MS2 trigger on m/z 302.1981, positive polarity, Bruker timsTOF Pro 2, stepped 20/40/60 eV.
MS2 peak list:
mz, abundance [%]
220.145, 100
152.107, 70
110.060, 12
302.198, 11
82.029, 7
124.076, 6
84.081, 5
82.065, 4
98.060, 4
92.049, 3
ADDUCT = [M+H]+
NEUTRAL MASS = 301.1903
PRECURSOR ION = C16H24N5O+
FORMULA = C16H23N5O
NAME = 4-(2-methyl-1H-imidazol-1-yl)-1-[3-(1H-pyrazol-1-yl)piperidin-1-yl]butan-1-one
SMILES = Cc1nccn1CCCC(=O)N1CCCC(n2cccn2)C1
